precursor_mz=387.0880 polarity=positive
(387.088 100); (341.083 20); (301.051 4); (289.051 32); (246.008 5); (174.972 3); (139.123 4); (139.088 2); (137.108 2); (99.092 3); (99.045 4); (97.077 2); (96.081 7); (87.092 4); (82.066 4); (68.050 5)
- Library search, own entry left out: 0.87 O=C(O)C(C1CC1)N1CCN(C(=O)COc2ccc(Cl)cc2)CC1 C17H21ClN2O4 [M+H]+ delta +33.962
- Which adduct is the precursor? [M+H]+
- Top-ranked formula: C17H20Cl2N2O4
- Annotate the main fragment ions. 341.083 C16H19Cl2N2O2+, 301.051 C13H15Cl2N2O2+, 289.051 C12H15Cl2N2O2+, 246.008 C10H10Cl2NO2+, 96.081 C6H10N+, 87.092 C4H11N2+, 82.066 C5H8N+, 68.050 C4H6N+
- Neutral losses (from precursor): CH2O2 (formic acid (or H2O + CO)) to 341.083
- Molecular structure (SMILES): O=C(O)C(C1CC1)N1CCN(C(=O)COc2ccc(Cl)cc2Cl)CC1
- Instrument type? Bruker timsTOF Pro 2
- CE: 20/40/60 eV combined
- CCS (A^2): 185.8
